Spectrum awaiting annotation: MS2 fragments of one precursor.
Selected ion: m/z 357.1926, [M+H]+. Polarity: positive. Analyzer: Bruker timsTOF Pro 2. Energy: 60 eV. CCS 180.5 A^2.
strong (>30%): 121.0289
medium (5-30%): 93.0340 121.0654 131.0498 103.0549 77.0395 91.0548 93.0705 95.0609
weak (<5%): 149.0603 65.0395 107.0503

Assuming [M+H]+, subtracting the adduct gives 357.1926 - 1.0073 = 356.1853 Da for the neutral.
Within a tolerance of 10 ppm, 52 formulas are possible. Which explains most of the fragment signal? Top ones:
C12H24N10OS -0.6 ppm, 100%
C19H24N4O3 +1.4 ppm, 100%
C16H25FN4O4 -1.9 ppm, 100%
C17H29N2O4P -3.3 ppm, 100%
Tie-break: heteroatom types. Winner C19H24N4O3 (+1.4 ppm, RDBE 10); runner-up C12H24N10OS needs more element kinds.
Interpretation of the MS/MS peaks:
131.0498 C9H7O+, loss of C10H18N4O2
121.0654 C8H9O+, loss of C11H16N4O2
121.0289 C7H5O2+, loss of C12H20N4O
103.0549 C8H7+, loss of C11H18N4O3
93.0340 C6H5O+, loss of C13H20N4O2
Bond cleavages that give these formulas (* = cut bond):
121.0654 *c1ccccc1OCC
121.0289 *Oc1ccccc1C(*)=O
93.0340 *Oc1ccccc1*
These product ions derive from CCOc1ccccc1C(=O)N1CCCC1C(=O)NCc1ccnn1C, molecular formula C19H24N4O3.
